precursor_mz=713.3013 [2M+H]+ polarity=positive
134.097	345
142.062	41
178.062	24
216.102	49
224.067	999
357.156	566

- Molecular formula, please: C18H20N4O4
- Annotate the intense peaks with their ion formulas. 357.156 C18H21N4O4+; 224.067 C9H10N3O4+; 134.097 C9H12N+
- What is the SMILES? CCc1ccc(N2CC(C(=O)Nc3ccn(CC(=O)O)n3)CC2=O)cc1
- Exam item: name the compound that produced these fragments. 2-{3-[1-(4-ethylphenyl)-5-oxopyrrolidine-3-amido]-1H-pyrazol-1-yl}acetic acid
- MS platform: Bruker timsTOF Pro 2
- Energy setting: 40 eV
- Collision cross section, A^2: 257.9
